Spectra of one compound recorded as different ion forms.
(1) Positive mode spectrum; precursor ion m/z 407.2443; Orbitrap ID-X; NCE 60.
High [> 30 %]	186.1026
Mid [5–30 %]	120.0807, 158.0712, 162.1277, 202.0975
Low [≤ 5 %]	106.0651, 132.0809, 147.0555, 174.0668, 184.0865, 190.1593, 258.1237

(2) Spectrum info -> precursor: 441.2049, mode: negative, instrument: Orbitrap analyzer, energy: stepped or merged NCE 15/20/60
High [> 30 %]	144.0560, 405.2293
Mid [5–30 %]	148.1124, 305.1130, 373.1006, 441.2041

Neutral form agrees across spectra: 406.2370 from 407.2443 as [M+H]+; 406.2355 from 441.2049 as [M+Cl]-.
Q: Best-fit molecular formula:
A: C24H30N4O2
Q: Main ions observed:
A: from the [M+Cl]- precursor, 405.2293 C24H29N4O2-; 148.1124 C10H14N-; 144.0560 C8H6N3-
Q: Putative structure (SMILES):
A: CCCCN(CCCNc1nc(C(=O)OCC)nc2ccccc12)c1ccccc1
